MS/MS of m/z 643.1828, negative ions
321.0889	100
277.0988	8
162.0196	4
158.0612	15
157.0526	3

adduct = [2M-H]-
formula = C18H14N2O4
fragments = 321.0889 C18H13N2O4-; 277.0988 C17H13N2O2-; 162.0196 C8H4NO3-; 158.0612 C10H8NO-
smiles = O=C(Cc1cc(-c2ccccc2)on1)Nc1cccc(C(=O)O)c1
instrument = Bruker timsTOF Pro 2
collision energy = 20/40/60 eV combined
ccs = 244.0
